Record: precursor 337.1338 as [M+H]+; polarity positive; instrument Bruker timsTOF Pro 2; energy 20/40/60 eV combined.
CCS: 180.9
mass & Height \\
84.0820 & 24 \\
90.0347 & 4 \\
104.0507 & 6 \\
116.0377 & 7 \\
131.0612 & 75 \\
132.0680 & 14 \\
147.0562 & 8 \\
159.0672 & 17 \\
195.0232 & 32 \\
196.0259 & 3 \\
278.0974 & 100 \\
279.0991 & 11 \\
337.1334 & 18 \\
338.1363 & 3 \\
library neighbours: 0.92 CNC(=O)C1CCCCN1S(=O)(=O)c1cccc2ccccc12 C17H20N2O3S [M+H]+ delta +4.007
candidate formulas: C9H19F3N4O6 (+2.5 ppm), C15H20N4O3S (+2.7 ppm), C14H22ClFN2O4 (+3.9 ppm), C11H24F3N2O2PS (+5.1 ppm); 65 CHNOPSFCl formulas within 10 ppm
formula: C15H20N4O3S
name: N-methyl-1-[(1-methyl-1H-1,3-benzodiazol-5-yl)sulfonyl]piperidine-2-carboxamide
smiles: CNC(=O)C1CCCCN1S(=O)(=O)c1ccc2c(c1)ncn2C
